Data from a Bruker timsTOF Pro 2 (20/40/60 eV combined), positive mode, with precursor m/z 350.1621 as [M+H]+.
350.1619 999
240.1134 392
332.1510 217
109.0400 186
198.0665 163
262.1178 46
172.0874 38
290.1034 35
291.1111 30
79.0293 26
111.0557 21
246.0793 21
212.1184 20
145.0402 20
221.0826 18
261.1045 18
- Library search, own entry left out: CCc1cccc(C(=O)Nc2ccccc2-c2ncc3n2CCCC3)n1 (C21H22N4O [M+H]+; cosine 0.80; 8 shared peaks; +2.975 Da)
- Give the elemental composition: C19H19N5O2
- Write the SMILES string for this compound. COc1cncc(C(=O)Nc2ccccc2-c2ncc3n2CCCC3)n1
